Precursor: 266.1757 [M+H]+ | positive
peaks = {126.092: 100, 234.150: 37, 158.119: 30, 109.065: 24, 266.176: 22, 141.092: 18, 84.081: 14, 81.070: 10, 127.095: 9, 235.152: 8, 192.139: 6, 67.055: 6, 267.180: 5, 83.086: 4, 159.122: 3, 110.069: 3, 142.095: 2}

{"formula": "C15H23NO3", "fragments": "234.150 C14H20NO2+; 158.119 C8H16NO2+; 141.092 C8H13O2+; 126.092 C7H12NO+; 109.065 C7H9O+", "neutral_losses": "CH4O (methanol) to 234.150", "rdbe": "5", "groups": "ester; amide; methoxy", "smiles": "COC(=O)CC1(NC(=O)CC2C=CCC2)CCCC1", "instrument": "Bruker timsTOF Pro 2", "collision_energy": "20 eV", "ccs": "160.2"}
